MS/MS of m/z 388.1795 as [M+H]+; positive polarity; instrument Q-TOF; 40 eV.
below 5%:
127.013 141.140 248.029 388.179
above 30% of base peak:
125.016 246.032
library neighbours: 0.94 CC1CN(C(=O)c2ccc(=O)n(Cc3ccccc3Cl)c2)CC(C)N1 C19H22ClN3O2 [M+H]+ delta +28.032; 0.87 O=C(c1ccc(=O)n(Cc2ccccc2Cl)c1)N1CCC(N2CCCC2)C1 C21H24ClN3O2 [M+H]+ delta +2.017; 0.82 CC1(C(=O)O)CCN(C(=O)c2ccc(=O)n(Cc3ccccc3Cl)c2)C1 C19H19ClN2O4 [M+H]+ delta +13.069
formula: C21H26ClN3O2
fragments: 246.032 C13H9ClNO2+; 125.016 C7H6Cl+
diagnostic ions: 125.016 = chlorobenzyl
smiles: CC(C)N1CCC(N(C)C(=O)c2ccc(=O)n(Cc3ccccc3Cl)c2)C1
